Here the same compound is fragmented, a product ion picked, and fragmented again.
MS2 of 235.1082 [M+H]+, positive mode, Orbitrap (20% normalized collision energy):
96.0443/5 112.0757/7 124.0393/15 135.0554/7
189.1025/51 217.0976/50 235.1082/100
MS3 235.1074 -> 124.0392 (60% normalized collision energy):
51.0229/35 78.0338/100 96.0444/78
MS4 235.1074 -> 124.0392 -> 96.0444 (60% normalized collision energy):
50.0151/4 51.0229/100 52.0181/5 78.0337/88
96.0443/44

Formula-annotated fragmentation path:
C12H15N2O3+ -(C6H9NO)-> C6H6NO2+ -(CO)-> C5H6NO+
Elemental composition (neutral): C12H14N2O3. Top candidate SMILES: C1CC(C(=O)O)CCN1C(=O)c1ccccn1.
